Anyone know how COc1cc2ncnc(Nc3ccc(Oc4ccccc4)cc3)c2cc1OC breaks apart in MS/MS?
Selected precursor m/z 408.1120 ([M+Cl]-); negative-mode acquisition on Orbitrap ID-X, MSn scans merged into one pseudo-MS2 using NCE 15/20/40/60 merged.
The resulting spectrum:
**+++ (above 30% of base peak)** 372.1334 [C22H18N3O3-]
**++ (5-30%)** 220.0507 314.0922 [C19H12N3O2-] 342.0865 [C20H12N3O3-] 356.1020 [C21H14N3O3-] 357.1101 [C21H15N3O3-]
**+ (below 5%)** 93.0345 [C6H5O-]
